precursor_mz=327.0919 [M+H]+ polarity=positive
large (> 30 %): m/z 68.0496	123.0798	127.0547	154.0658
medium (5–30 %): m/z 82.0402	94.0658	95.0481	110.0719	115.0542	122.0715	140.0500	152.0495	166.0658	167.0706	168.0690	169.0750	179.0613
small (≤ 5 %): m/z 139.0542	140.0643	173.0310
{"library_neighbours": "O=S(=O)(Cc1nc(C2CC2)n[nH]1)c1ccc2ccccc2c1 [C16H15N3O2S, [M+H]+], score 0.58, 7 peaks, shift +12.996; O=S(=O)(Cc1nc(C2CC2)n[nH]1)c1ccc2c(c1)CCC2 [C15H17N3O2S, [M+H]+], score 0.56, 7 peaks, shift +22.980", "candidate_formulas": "C16H14N4O2S (+2.7 ppm), C13H13ClF2N6 (-3.7 ppm), C14H16FN2O4P (+4.5 ppm), C18H12F2N2O2 (-6.3 ppm), C9H16F5N2O3P (+8.4 ppm); 82 CHNOPSFCl formulas within 10 ppm", "formula": "C16H14N4O2S", "groups": "aniline nitrogen, sulfonamide, benzene ring", "smiles": "O=S1(=O)c2cccc3cccc(c23)N1Cc1nc(C2CC2)n[nH]1", "instrument": "Bruker timsTOF Pro 2", "collision_energy": "60 eV", "ccs": "172.7"}
